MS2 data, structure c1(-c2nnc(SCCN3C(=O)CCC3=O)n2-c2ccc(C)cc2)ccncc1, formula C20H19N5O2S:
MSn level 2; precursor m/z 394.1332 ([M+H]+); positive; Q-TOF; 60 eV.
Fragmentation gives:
105.045   1.000 | 269.086   0.917 (C14H13N4S+) | 120.056   0.705 | 126.056   0.517 (C6H8NO2+) | 80.050   0.345 (C5H6N+) | 98.061   0.318 (C5H8NO+) | 210.103   0.306 | 208.097   0.223
CCS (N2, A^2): 197.7
